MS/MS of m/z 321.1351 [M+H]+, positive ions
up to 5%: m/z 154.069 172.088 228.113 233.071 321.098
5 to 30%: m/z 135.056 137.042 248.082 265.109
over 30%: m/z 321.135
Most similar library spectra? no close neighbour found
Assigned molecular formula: C18H16N4O2
Instrument: Orbitrap ID-X
Collision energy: NCE 20
